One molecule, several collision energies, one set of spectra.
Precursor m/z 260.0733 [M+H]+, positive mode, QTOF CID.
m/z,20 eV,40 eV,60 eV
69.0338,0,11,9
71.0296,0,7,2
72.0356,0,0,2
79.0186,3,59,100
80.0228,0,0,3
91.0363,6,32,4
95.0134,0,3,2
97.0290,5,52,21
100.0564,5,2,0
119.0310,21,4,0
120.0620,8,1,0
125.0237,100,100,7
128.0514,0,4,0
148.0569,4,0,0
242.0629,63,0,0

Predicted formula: C11H11F2NO4
Structure, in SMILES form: CC1(C(=O)NCc2ccc(C(=O)O)o2)CC1(F)F
